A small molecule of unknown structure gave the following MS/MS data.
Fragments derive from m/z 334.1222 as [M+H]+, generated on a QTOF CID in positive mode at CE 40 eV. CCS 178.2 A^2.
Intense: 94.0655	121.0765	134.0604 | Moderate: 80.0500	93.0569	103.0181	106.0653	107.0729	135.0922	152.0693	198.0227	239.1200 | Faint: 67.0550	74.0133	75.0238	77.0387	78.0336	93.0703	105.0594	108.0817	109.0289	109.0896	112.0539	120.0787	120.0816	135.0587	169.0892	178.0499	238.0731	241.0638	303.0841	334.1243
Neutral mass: 333.1147
Proposed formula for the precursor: C16H20N3O3S+
Top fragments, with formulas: 135.0922 C8H11N2+; 134.0604 C8H8NO+; 121.0765 C7H9N2+; 107.0729 C7H9N+; 94.0655 C6H8N+
Annotate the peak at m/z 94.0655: C6H8N+
Which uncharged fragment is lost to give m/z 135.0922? C8H9NO3S
Anyone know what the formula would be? C16H19N3O3S
Rings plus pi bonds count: 9
Which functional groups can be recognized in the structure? amide, sulfonamide, benzene ring
Enter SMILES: CNC(=O)c1ccc(S(=O)(=O)N2CCn3cccc3C2C)cc1
